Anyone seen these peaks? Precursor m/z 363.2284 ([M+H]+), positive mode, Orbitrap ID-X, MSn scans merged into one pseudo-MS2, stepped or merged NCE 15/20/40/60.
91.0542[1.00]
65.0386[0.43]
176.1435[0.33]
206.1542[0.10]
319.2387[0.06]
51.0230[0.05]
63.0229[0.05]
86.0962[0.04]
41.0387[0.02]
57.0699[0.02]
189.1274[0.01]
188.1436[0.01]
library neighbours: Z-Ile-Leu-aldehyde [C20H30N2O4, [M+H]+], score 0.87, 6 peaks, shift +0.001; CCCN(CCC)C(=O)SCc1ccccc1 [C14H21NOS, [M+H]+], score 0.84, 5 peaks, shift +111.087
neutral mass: 362.2206
formula: C20H30N2O4
fragments: 319.2387 C19H31N2O2+, 206.1542 C13H20NO+, 176.1435 C12H18N+, 91.0542 C7H7+, 65.0386 C5H5+
smiles: CCCCC(C=O)NC(=O)C(CC(C)C)NC(=O)OCc1ccccc1
name: calpeptin
